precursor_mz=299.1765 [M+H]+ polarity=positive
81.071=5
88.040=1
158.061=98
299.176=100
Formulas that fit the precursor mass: C15H23FN2O3 (-0.2 ppm), C18H22N2O2 (+3.7 ppm), C15H26ClF3 (+5.7 ppm), C13H23ClN6 (+6.5 ppm), C8H26N8S2 (-9.9 ppm); 25 CHNOPSFCl formulas within 10 ppm. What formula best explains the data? C18H22N2O2. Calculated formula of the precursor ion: C18H23N2O2+. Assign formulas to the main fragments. 158.061 C10H8NO+, 81.071 C6H9+. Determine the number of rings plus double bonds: 9. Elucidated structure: Cn1cc(C(=O)N2CCOCC2C2CCC2)c2ccccc21. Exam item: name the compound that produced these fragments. 3-(3-cyclobutylmorpholine-4-carbonyl)-1-methyl-1H-indole. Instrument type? Bruker timsTOF Pro 2. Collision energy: 20 eV. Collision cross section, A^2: 171.4.
